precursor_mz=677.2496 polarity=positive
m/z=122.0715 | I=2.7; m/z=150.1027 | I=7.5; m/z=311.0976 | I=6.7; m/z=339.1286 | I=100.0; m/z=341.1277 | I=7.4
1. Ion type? [2M+H]+
2. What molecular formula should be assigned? C15H19FN4O2S
3. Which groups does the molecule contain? sulfonamide, benzene ring, aryl fluoride
4. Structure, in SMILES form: Cc1cccc(F)c1S(=O)(=O)NCc1nnc(C2CCC2)n1C
5. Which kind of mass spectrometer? Bruker timsTOF Pro 2
6. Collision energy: 20/40/60 eV combined
7. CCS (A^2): 252.8
